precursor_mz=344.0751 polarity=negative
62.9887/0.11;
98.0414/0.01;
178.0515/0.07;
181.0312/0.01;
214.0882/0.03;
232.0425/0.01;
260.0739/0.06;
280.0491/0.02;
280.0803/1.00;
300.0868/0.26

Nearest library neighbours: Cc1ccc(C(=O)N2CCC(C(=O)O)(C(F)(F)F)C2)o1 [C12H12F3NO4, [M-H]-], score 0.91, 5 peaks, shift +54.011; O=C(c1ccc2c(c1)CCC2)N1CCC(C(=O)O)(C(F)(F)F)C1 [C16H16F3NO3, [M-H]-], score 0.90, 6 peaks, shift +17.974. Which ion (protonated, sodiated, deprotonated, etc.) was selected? [M-H]-. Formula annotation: C15H14F3NO5. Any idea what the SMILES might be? O=C(c1ccc2c(c1)OCCO2)N1CCC(C(=O)O)(C(F)(F)F)C1. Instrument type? Orbitrap ID-X. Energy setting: 20% (normalized).
